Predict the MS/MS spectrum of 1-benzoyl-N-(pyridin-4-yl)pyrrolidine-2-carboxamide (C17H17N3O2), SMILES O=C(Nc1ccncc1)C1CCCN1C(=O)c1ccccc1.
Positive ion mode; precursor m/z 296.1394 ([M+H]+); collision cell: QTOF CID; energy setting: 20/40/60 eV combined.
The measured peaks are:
High	77.0388	95.0606	105.0339	174.0921	202.0871
Mid	296.1402
CCS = 173.5
